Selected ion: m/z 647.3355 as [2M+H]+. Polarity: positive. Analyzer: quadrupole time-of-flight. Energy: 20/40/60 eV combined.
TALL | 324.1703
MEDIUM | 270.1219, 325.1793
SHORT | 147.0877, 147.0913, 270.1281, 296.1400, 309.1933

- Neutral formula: C19H21N3O2
- What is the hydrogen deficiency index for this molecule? 11
- Structure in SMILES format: O=C(c1ccnc(OC2CCC2)c1)N1CCCC1c1ccncc1
